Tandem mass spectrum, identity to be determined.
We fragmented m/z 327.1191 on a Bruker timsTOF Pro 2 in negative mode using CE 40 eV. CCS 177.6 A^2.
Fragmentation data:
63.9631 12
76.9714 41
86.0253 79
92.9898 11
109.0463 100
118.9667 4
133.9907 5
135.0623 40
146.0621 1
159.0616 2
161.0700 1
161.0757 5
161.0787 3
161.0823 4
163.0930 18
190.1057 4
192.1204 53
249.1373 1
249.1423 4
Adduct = [M-H]-
Formula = C15H21FN2O3S
Rdbe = 6
Smiles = CNS(=O)(=O)CC(=O)N1CCC(Cc2ccc(F)cc2)CC1
Name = 2-{4-[(4-fluorophenyl)methyl]piperidin-1-yl}-N-methyl-2-oxoethane-1-sulfonamide
